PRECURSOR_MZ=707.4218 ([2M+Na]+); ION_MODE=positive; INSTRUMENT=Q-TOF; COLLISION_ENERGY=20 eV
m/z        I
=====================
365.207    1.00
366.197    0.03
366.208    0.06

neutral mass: 342.2168
formula: C18H26N6O
precursor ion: C36H52N12NaO2+
